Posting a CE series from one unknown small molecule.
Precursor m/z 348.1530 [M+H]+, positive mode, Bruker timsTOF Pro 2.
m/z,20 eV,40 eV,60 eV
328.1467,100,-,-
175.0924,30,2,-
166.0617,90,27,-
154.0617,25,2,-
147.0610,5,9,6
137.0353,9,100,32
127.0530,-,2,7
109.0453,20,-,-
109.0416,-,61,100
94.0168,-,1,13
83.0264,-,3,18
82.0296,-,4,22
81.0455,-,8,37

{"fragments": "328.1467 C18H19FN3O2+; 166.0617 C7H8N3O2+; 154.0617 C6H8N3O2+; 137.0353 C6H5N2O2+; 109.0453 C7H6F+", "formula": "C18H19F2N3O2", "smiles": "c1ccc(C(F)C2CCN(C(=O)c3ccc(OC)nn3)CC2)c(F)c1"}
